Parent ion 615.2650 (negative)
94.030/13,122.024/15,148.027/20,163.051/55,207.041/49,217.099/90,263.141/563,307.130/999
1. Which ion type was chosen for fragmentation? [2M-H]-
2. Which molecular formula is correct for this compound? C15H20N2O5
3. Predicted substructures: carboxylic acid; amide; pyridine
4. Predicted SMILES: CCOC1CC(NC(=O)c2cc[nH]c(=O)c2)(C(=O)O)C1(C)C
5. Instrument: Bruker timsTOF Pro 2
6. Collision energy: 40 eV
7. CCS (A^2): 245.8
